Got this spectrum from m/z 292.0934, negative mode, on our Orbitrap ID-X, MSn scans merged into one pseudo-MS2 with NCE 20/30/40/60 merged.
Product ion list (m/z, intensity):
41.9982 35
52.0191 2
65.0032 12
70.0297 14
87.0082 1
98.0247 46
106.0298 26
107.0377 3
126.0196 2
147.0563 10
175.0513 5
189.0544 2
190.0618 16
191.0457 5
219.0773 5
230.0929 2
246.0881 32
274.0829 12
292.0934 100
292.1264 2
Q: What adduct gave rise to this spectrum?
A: [M-H]-
Q: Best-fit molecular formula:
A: C13H15N3O5
Q: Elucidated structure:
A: Cc1cc(C(=O)NCC(C)(O)C(=O)O)c2c(C)noc2n1
